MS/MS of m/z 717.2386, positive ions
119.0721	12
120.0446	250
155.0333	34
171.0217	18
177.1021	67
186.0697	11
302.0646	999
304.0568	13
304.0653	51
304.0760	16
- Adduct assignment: [2M+H]+
- What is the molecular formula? C19H19FN2O2S
- Which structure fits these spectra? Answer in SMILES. O=C(CCSc1ccccc1F)Nc1cccc(C(=O)NC2CC2)c1
- Instrument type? Bruker timsTOF Pro 2
- Energy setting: 60 eV
- CCS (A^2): 257.9
